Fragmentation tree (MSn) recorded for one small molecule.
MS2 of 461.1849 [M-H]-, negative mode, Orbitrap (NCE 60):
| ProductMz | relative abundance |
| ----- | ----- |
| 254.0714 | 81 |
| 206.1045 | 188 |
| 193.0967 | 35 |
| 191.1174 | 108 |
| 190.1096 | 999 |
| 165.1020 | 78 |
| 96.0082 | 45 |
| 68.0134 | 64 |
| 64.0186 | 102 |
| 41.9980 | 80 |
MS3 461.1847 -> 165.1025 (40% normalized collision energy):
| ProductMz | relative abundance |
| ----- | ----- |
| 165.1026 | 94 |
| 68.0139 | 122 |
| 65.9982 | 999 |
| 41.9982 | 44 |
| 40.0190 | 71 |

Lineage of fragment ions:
C22H29N4O5S- -(C13H16N2O4S)-> C9H13N2O-
Elemental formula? C22H30N4O5S
Translate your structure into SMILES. N(Cc1ccco1)C(=O)C1CCCN(S(=O)(=O)c2c[nH]c(C(=O)N3CCCCCC3)c2)C1
Substance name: 1-{[5-(AZEPANE-1-CARBONYL)-1H-PYRROL-3-YL]SULFONYL}-N-[(FURAN-2-YL)METHYL]PIPERIDINE-3-CARBOXAMIDE
